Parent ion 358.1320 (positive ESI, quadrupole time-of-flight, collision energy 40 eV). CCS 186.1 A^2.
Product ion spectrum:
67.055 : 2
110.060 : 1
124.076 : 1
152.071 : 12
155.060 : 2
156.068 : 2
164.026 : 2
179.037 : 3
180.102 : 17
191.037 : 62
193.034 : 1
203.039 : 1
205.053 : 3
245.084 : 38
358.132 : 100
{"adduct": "[M+H]+", "neutral_mass": "357.1244", "precursor_ion": "C19H21ClN3O2+", "formula": "C19H20ClN3O2", "rdbe": "11", "name": "1'-(8-chloroquinolin-4-yl)-[1,4'-bipiperidine]-2,6-dione", "smiles": "O=C1CCCC(=O)N1C1CCN(c2ccnc3c(Cl)cccc23)CC1"}
